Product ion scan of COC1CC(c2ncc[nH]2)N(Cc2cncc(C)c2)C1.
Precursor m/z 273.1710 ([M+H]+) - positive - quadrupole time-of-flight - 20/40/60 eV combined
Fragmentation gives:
77.039:20%,
79.055:13%,
106.066:80%,
173.108:20%,
205.134:100%,
273.172:4%
